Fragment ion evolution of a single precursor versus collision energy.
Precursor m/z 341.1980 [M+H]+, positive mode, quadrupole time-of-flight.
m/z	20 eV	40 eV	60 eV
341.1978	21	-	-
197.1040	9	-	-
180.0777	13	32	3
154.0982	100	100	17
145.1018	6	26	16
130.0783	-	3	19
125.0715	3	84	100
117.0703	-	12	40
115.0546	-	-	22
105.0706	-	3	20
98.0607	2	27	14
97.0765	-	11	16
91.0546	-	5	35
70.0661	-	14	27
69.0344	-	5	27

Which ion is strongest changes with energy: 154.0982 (C7H12N3O+) at the low end, 125.0715 (C6H9N2O+) at the high end.
Fragments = 180.0777 C8H10N3O2+; 154.0982 C7H12N3O+; 145.1018 C11H13+; 130.0783 C10H10+; 125.0715 C6H9N2O+; 117.0703 C9H9+; 115.0546 C9H7+; 105.0706 C8H9+
Formula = C19H24N4O2
Smiles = Cc1noc(C2CCN(C(=O)NC3CCc4ccccc4CC3)C2)n1
